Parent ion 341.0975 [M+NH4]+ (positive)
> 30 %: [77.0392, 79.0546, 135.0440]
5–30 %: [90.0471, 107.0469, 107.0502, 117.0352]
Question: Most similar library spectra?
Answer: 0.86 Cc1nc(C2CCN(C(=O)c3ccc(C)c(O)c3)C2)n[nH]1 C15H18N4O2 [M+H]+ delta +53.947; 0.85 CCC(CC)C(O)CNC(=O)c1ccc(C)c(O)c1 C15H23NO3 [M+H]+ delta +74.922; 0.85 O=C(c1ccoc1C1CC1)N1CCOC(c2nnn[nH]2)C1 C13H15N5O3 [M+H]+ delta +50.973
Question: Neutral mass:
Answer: 323.0628
Question: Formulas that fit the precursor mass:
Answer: C7H16ClF2N5O3S (+1.9 ppm), C9H13F4NO7 (+2.7 ppm), C15H14FNO4S (+2.8 ppm); 76 CHNOPSFCl formulas within 10 ppm
Question: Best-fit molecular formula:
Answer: C15H14FNO4S
Question: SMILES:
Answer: Cc1cccc(F)c1S(=O)(=O)NCc1cccc(C(=O)O)c1
Question: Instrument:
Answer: Bruker timsTOF Pro 2
Question: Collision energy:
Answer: 60 eV
